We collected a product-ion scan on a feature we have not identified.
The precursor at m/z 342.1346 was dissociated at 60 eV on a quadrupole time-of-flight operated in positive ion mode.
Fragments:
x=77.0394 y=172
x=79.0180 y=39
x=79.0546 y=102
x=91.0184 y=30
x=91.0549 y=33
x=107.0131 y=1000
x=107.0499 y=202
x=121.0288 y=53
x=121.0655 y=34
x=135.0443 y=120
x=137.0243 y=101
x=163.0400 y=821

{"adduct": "[M+H]+", "formula": "C19H19NO5", "smiles": "COC(=O)C(c1ccccc1)N(C)C(=O)c1cccc2c1OCCO2"}
